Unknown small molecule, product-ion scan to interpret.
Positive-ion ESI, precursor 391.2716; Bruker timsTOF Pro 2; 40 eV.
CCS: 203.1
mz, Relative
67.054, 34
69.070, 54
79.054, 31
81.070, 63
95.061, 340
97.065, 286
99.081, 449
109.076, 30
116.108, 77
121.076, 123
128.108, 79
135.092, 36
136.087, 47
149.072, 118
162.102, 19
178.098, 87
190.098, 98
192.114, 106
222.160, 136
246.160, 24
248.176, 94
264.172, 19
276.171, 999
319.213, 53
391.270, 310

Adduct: [M+H]+
Formula: C21H34N4O3
Smiles: C1C(c2cnn(C)c2)C(C(=O)N2CCOCC2(C)C)CN1CC1CCOCC1
